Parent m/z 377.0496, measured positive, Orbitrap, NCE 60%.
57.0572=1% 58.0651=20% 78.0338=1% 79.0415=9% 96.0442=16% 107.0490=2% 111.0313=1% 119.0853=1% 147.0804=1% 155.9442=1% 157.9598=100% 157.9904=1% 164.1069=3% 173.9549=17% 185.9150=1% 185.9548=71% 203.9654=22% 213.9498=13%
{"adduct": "[M+H]+", "formula": "C17H17BrN2O3", "fragments": "213.9498 C7H5BrNO2+; 185.9548 C6H5BrNO+; 173.9549 C5H5BrNO+; 157.9598 C5H5BrN+; 96.0442 C5H6NO+; 79.0415 C5H5N+; 58.0651 C3H8N+", "smiles": "c1(=O)ccc(Br)cn1CC(=O)N1Cc2ccccc2OC(C)C1"}
